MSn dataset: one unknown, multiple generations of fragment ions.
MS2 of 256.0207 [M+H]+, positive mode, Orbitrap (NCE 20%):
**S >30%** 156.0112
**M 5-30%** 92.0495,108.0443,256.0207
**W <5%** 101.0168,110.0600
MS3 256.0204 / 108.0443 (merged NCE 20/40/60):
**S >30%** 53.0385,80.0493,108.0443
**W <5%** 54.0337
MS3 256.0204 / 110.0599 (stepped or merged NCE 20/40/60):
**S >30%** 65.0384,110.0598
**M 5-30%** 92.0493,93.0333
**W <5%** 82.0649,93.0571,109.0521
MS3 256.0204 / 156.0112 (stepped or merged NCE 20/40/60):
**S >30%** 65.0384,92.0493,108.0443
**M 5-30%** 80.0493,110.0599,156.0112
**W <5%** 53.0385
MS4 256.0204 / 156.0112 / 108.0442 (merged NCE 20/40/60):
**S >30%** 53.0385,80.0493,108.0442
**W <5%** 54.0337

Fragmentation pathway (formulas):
C9H10N3O2S2+, minus C3H4N2S gives C6H6NO2S+, minus OS gives C6H6NO+
Molecular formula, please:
C9H9N3O2S2
Elucidated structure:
Nc1ccc(S(=O)(=O)Nc2nccs2)cc1
Molecule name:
sulfathiazole
